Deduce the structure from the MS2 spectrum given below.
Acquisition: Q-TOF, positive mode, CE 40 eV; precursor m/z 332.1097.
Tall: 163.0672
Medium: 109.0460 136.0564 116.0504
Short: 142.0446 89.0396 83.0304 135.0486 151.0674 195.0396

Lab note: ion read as [M+H]+, so M = 332.1097 - 1.0073 = 331.1024 Da.
64 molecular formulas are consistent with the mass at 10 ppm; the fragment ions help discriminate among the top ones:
C8H13F4N7O3 +2.5 ppm, 100%
C14H14FN7S +2.7 ppm, 100%
C10H14FN7O5 -4.9 ppm, 100%
Equal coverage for C14H14FN7S and C8H13F4N7O3 in the MS/MS; the formula we report is C14H14FN7S (+2.7 ppm, RDBE 11).
Formulas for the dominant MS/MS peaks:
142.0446 C5H8N3S+, loss of C9H7FN4
109.0460 C7H6F+, loss of C7H9N7S; fluorobenzyl
89.0396 C7H5+, loss of C7H10FN7S
Bond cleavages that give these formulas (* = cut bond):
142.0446 *Sc1nncn1C1CC1
109.0460 *c1cc(C)ccc1F
89.0396 *c1ccc(C)cc1*
All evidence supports C14H14FN7S with the connectivity Cc1ccc(F)c(-n2nnnc2CSc2nncn2C2CC2)c1.
